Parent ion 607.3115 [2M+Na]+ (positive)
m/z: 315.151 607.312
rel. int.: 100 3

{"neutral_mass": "292.1609", "formula": "C16H24N2OS", "fragments": "315.151 C16H24N2NaOS+", "rdbe": "6", "instrument": "Bruker timsTOF Pro 2", "collision_energy": "stepped 20/40/60 eV", "ccs": "240.3"}
